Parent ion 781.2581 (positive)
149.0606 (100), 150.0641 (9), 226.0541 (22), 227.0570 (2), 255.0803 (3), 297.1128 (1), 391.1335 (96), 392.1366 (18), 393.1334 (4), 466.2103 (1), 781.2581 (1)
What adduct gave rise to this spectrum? [2M+H]+. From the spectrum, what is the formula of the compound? C19H22N2O5S. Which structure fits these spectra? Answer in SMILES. CNS(=O)(=O)c1cc(C(=O)NCc2ccc3c(c2)OCCO3)cc(C)c1C. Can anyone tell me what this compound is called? N-[(2,3-dihydro-1,4-benzodioxin-6-yl)methyl]-3,4-dimethyl-5-(methylsulfamoyl)benzamide. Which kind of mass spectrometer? Bruker timsTOF Pro 2. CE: stepped 20/40/60 eV. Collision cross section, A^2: 278.3.
